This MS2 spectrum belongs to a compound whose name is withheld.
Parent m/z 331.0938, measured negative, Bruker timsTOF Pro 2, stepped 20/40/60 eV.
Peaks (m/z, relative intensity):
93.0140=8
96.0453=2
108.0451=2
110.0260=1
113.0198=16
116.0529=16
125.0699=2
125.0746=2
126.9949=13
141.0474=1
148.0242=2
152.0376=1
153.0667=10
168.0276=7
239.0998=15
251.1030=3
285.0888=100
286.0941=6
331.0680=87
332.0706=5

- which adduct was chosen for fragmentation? [M+HCOO]-
- Precursor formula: C14H17F2N2O3S-
- Which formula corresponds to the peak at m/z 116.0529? C5H10NS-
- Parent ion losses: CH2O2 (formic acid from the adduct) to 285.0888
- Chemical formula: C13H16F2N2OS
- rdbe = 6
- SMILES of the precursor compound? O=C(NCc1cc(F)ccc1F)NC1CCSCC1
